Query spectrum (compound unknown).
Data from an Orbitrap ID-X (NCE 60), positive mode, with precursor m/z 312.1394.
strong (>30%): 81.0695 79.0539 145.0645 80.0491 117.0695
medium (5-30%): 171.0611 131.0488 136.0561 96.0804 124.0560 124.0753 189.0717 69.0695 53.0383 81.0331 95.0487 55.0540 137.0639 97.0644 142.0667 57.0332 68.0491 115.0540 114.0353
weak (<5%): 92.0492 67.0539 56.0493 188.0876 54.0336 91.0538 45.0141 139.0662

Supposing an [M+H-H2O]+ ion, M works out to 312.1394 + 17.0033 = 329.1427 Da.
Allowing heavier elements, C17H20BNO5 fits at -2.3 ppm (RDBE 9).
Identify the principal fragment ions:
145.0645 C10H9O+, loss of C7H10BNO3
117.0695 C9H9+, loss of C8H10BNO4
81.0695 C6H9+, loss of C11H10BNO4
80.0491 C5H6N+, loss of C12H13BO4
79.0539 C6H7+, loss of C11H12BNO4
Correct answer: O=C(NC(Cc1coc2ccccc12)B(O)O)C1CC2CCC1O2 with formula C17H20BNO5
